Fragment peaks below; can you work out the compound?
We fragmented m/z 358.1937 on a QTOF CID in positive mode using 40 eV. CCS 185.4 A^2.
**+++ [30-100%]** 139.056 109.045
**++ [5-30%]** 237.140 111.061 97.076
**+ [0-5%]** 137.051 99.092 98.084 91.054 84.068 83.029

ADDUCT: [M+H]+
FORMULA: C20H24FN3O2
GROUPS: amide, methoxy, tertiary amine, benzene ring, piperazine, aryl fluoride
SMILES: COc1ccc(F)cc1CN1CCN(CC(=O)Nc2ccccc2)CC1
